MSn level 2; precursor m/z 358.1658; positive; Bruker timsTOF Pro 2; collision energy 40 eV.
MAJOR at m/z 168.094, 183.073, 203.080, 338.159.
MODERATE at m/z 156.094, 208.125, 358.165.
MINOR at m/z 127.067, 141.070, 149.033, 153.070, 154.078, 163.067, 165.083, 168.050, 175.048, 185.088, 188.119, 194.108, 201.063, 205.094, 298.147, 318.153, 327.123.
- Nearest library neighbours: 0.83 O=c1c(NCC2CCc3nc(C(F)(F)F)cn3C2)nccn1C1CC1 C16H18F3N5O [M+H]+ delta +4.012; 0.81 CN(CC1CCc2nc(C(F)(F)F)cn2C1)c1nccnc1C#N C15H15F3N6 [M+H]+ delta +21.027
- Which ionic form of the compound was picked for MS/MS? [M+H]+
- Molecular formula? C16H19F4N5
- Loss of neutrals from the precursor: FH (hydrogen fluoride) to 338.159; CH5N (methylamine) to 327.123
- Resolved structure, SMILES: CCc1ncnc(N(C)CC2CCc3nc(C(F)(F)F)cn3C2)c1F
